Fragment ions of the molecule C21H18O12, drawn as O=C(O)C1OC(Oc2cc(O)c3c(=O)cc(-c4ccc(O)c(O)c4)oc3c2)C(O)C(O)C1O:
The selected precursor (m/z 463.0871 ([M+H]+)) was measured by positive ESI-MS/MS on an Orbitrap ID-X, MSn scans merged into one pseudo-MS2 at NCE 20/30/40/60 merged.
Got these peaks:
287.055 (100, C15H11O6+), 153.018 (45, C7H5O4+), 135.044 (19, C8H7O2+), 68.997 (11, C3HO2+), 67.018 (11, C4H3O+), 89.039 (8), 43.018 (7, C2H3O+), 161.023 (6, C9H5O3+), 117.034 (6, C8H5O+), 137.023 (6), 241.050 (4, C14H9O4+), 171.029 (3)
